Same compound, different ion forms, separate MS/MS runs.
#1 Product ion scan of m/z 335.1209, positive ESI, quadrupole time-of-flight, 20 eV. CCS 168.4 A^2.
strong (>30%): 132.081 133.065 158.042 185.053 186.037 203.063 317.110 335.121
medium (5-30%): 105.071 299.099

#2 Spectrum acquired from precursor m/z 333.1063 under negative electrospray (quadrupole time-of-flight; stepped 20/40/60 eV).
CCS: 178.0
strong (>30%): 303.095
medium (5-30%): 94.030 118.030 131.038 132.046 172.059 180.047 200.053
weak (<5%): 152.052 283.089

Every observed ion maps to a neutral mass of 334.1136 from 335.1209 as [M+H]+, 334.1136 from 333.1063 as [M-H]-.
{"formula": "C17H16F2N2O3", "fragments": "from the [M+H]+ precursor, 317.110 C17H15F2N2O2+, 203.063 C8H9F2N2O2+, 186.037 C8H6F2NO2+, 158.042 C7H6F2NO+, 133.065 C9H9O+", "smiles": "O=C(NC1(c2ccccc2)COC1)c1cccc(OCC(F)F)n1"}
